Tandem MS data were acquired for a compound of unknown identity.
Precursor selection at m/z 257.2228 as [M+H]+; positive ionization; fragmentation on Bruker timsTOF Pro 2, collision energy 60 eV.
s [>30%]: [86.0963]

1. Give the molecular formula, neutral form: C14H28N2O2
2. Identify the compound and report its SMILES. C(C(=O)NCC1(C)CCCCC1O)N(CC)CC
